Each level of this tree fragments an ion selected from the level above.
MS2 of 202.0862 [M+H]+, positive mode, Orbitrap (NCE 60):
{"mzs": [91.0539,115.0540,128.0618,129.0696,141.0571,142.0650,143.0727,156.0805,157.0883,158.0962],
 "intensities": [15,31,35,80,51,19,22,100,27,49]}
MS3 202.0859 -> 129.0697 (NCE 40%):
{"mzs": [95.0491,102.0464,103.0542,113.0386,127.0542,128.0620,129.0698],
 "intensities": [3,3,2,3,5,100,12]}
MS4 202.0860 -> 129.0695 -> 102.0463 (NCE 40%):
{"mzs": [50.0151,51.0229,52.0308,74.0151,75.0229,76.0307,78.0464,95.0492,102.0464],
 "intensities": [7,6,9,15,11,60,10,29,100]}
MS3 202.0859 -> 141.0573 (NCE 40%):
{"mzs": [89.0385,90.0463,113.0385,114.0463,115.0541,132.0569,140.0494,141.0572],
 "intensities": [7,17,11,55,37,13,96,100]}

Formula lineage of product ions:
C12H12NO2+ -(C2H5O2)-> C10H7N+
Formula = C12H11NO2
Smiles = c1c(C)ccc2nc(C)c(C(=O)O)cc12
